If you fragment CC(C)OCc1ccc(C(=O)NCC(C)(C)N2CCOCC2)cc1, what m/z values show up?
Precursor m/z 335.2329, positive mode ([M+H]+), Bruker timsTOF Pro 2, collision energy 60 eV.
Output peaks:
strong (over 30%):
135.045 / 107.049 / 89.039
medium (5 to 30%):
177.092 / 91.054 / 88.076 / 79.054 / 77.039
CCS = 191.3
